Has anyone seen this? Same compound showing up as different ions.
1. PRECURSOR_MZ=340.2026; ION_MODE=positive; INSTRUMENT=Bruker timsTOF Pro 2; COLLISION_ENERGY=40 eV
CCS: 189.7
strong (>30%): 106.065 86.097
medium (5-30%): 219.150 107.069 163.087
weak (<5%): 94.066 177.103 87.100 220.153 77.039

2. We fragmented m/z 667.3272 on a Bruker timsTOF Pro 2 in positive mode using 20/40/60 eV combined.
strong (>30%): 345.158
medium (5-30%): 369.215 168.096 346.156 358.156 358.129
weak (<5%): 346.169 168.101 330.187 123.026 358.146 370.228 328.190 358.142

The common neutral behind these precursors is 322.1688 from 340.2026 as [M+NH4]+, 322.1690 from 667.3272 as [2M+Na]+.
1. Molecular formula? C20H22N2O2
2. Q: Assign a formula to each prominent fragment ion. from the [M+NH4]+ precursor, 163.087 C9H11N2O+, 106.065 C7H8N+
3. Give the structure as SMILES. Cc1ccccc1C(=O)NCC(=O)NCc1ccc(C2CC2)cc1
